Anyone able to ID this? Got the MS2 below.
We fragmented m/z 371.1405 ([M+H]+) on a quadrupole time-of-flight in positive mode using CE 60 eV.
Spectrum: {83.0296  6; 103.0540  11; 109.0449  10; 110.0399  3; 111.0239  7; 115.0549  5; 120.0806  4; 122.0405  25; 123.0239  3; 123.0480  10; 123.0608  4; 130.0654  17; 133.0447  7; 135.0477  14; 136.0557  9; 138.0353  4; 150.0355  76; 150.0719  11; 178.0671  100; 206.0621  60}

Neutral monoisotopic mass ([M+H]+): 371.1405 - 1.0073 = 370.1332 Da
Formula: C20H19FN2O4, +0.9 ppm, RDBE 12 (one of 107 candidates at 10 ppm).
Breaking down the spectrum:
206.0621 C11H9FNO2+, loss of C9H11NO2
178.0671 C10H9FNO+, loss of C10H11NO3
150.0719 C9H9FN+, loss of C11H11NO4
150.0355 C8H5FNO+, loss of C12H15NO3
135.0477 C8H6FN+, loss of C12H14NO4
130.0654 C9H8N+, loss of C11H12FNO4
122.0405 C7H5FN+, loss of C13H15NO4
Rough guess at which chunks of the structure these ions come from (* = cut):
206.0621 *C(=O)c1cc(N2CCCC2=O)ccc1F
178.0671 *c1cc(N2CCCC2=O)ccc1F
Confirmed: O=C(NC(Cc1ccccc1)C(=O)O)c1cc(N2CCCC2=O)ccc1F (C20H19FN2O4).
